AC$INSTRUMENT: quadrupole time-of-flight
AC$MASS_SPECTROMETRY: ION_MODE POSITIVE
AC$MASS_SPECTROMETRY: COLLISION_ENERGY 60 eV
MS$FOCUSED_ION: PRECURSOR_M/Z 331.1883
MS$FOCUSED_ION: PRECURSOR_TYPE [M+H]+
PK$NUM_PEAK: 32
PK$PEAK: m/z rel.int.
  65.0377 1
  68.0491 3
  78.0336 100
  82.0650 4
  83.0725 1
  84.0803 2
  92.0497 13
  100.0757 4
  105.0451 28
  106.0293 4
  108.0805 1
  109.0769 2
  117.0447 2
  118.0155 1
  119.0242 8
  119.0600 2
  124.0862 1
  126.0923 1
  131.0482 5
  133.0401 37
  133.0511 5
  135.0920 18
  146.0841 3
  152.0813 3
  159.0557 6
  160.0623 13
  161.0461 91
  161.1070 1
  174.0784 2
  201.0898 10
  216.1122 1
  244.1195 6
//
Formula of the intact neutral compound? C16H22N6O2
Annotate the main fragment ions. 161.0461 C7H5N4O+; 135.0920 C8H11N2+; 105.0451 C6H5N2+; 92.0497 C6H6N+; 78.0336 C5H4N+
Hallmark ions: 100.0757 = methylene-morpholinium
Output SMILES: Cn1nnc2c(C(=O)N3CCCC3CN3CCOCC3)ccnc21
Known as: 4-{[(2S)-1-{3-methyl-3H-[1,2,3]triazolo[4,5-b]pyridine-7-carbonyl}pyrrolidin-2-yl]methyl}morpholine
